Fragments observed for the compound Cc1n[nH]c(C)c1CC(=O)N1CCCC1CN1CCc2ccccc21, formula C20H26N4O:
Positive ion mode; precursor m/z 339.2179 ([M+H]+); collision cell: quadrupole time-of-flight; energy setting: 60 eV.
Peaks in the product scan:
> 30 %: 109.077 [C6H9N2+]
5–30 %: 220.145 [C12H18N3O+],112.076 [C6H10NO+],84.082 [C5H10N+]
≤ 5 %: 190.134 [C11H16N3+],137.072 [C7H9N2O+],132.081 [C9H10N+],82.066 [C5H8N+]
